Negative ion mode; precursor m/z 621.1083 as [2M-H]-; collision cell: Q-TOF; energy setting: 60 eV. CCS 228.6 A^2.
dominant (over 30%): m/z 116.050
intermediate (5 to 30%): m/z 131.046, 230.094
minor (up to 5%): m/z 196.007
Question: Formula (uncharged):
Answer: C12H13N3O5S
Question: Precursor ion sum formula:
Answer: C24H25N6O10S2-
Question: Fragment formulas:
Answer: 131.046 C4H7N2O3-; 116.050 C8H6N-
Question: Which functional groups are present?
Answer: carboxylic acid; amide; nitrile; sulfonamide; benzene ring
Question: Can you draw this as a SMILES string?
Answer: N#Cc1ccc(CS(=O)(=O)NCC(=O)NCC(=O)O)cc1
